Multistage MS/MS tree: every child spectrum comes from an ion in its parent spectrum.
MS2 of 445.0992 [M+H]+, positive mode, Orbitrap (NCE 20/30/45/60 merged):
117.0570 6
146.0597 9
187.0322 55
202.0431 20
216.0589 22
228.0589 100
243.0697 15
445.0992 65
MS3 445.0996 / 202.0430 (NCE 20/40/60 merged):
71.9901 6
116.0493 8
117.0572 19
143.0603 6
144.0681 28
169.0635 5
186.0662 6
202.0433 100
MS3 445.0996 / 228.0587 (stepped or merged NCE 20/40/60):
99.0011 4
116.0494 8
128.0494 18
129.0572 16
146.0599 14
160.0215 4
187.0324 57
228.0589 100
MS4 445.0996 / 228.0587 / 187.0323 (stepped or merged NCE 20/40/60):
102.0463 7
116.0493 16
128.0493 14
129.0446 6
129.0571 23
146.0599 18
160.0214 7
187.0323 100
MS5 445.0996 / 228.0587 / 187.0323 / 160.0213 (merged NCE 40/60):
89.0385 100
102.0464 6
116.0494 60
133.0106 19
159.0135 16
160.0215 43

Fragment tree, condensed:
C20H21N4O4S2+, minus C10H13NO4S gives C10H8N3S+
C20H21N4O4S2+, minus C8H11NO4S gives C12H10N3S+, minus C2H3N gives C10H7N2S+, minus CHN gives C9H6NS+
formula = C20H20N4O4S2
smiles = n12nc(C)sc1nc(-c1ccccc1)c2CNS(=O)(=O)c1cc(OC)ccc1OC
name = 2,5-DIMETHOXY-N-({2-METHYL-6-PHENYLIMIDAZO[2,1-B][1,3,4]THIADIAZOL-5-YL}METHYL)BENZENE-1-SULFONAMIDE
